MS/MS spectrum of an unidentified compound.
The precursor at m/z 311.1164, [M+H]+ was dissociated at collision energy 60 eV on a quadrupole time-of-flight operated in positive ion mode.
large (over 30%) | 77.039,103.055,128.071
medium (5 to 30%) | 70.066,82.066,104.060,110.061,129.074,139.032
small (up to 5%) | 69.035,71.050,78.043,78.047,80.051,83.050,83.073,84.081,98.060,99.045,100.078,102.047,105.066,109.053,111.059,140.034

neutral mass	310.1084
fragments	128.071 C6H10NO2+; 110.061 C6H8NO+; 103.055 C8H7+; 82.066 C5H8N+; 77.039 C6H5+
diagnostic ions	77.039 = phenyl; 70.066 = pyrrolinium (proline/pyrrolidine immonium)
formula	C15H19ClN2O3
rdbe	7
groups	carboxylic acid, amide, tertiary amine, benzene ring, pyrrolidine, aryl chloride
smiles	CC(NC(=O)CN1CCC(C(=O)O)C1)c1ccccc1Cl
name	1-({[1-(2-chlorophenyl)ethyl]carbamoyl}methyl)pyrrolidine-3-carboxylic acid
